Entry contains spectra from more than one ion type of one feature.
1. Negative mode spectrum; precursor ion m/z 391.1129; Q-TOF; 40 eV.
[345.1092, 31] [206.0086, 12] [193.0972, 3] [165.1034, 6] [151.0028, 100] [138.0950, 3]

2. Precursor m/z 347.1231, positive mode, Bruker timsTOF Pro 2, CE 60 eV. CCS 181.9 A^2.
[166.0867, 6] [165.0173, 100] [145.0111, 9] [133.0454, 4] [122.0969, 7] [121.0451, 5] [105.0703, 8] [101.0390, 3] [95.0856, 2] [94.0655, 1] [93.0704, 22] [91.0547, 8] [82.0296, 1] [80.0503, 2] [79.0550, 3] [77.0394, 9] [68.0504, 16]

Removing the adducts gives 346.1147 from 391.1129 as [M+HCOO]-; 346.1158 from 347.1231 as [M+H]+.
FORMULA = C18H19FN2O2S
FRAGMENTS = from the [M+HCOO]- precursor, 345.1092 C18H18FN2O2S-, 206.0086 C10H5FNOS-, 193.0972 C10H13N2O2-, 165.1034 C9H13N2O-, 151.0028 C8H4FS-
NAME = N-[(5-fluoro-1-benzothiophen-2-yl)methyl]-2-hydroxy-4-azatricyclo[4.2.1.0,3,7]nonane-4-carboxamide
SMILES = O=C(NCc1cc2cc(F)ccc2s1)N1CC2CC3CC2C1C3O
